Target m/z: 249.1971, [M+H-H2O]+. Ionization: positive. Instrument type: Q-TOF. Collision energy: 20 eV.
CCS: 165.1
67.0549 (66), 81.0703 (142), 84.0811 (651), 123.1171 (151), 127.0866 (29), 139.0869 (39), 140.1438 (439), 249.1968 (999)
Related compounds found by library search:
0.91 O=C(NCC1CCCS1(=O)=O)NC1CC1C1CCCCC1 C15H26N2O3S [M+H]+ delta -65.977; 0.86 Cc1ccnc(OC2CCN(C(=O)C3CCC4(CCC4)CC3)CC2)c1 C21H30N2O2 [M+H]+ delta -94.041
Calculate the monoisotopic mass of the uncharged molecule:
266.1994
Formula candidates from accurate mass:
C12H27FN2O3 (-0.7 ppm), C8H26N8S (+1.0 ppm), C15H26N2O2 (+3.6 ppm), C10H27ClN6 (+6.8 ppm), C8H23FN8O (+9.4 ppm)
Best-fit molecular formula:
C15H26N2O2
State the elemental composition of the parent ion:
C15H25N2O+
Main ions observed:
140.1438 C9H18N+; 123.1171 C9H15+; 84.0811 C5H10N+; 81.0703 C6H9+; 67.0549 C5H7+
Tentative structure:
O=C(NCC(O)C1CC1)NC1CC1C1CCCCC1
